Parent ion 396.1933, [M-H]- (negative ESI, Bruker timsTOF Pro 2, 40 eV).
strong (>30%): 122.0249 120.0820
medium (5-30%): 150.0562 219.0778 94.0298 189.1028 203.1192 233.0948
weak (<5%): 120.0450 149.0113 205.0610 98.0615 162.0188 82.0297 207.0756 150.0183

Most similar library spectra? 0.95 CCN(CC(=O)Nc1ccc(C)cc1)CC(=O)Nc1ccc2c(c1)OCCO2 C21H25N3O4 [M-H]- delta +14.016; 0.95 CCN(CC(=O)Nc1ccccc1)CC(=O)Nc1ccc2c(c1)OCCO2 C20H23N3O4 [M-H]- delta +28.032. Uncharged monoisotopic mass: 397.2002. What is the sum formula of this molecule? C22H27N3O4. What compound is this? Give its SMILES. CCc1ccc(NC(=O)CN(CC)CC(=O)Nc2ccc3c(c2)OCCO3)cc1.
